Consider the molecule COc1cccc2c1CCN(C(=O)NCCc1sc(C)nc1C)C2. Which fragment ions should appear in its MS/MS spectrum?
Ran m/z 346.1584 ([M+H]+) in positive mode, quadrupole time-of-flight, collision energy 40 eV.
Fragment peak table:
91.055:7 99.027:7 117.071:6 119.087:2 127.046:25 132.082:3 135.082:18 140.054:38 144.082:10 147.081:26 164.108:13 172.077:22 175.064:39 183.060:100 185.057:6 190.087:72
CCS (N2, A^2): 170.7
